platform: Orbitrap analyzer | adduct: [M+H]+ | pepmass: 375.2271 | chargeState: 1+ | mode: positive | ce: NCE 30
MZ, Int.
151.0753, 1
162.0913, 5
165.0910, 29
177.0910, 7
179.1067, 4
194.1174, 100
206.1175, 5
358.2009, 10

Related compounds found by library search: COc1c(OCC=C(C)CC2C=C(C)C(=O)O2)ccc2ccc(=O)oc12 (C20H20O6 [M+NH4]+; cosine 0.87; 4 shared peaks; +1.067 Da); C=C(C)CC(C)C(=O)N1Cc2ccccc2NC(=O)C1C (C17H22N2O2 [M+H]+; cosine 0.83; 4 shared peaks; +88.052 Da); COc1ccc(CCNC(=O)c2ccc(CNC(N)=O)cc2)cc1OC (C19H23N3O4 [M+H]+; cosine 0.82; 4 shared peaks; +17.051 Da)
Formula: C21H30N2O4
Structural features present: methoxy; primary amine; benzene ring
Suggested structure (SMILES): COc1cc(Cc2cc(OC)c(OC)cc2CCN)c(CCN)cc1OC
